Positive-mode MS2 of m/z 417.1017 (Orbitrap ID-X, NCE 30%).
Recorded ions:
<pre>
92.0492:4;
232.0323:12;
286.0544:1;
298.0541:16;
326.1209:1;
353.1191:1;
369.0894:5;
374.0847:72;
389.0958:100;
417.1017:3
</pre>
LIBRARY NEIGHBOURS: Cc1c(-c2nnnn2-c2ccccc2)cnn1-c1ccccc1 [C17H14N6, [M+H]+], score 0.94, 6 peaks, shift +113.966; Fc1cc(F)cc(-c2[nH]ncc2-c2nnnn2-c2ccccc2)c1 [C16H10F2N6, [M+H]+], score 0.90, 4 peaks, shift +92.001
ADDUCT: [M+H]+
FORMULA: C22H14ClFN6
SMILES: Fc1ccccc1-c1c(-c2nnnn2-c2ccccc2)cnn1-c1cccc(Cl)c1
